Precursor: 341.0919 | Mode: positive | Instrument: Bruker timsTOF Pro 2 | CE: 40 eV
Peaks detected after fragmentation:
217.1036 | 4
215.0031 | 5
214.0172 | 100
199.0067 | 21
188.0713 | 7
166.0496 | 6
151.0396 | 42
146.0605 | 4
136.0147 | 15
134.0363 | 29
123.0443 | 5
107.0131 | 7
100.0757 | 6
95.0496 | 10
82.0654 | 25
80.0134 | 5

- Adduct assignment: [M+H]+
- Which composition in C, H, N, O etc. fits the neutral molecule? C13H16N4O5S
- Best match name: 5-{[(1-ethyl-1H-1,2,3-triazol-4-yl)methyl]sulfamoyl}-2-methoxybenzoic acid
- What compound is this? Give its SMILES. CCn1cc(CNS(=O)(=O)c2ccc(OC)c(C(=O)O)c2)nn1
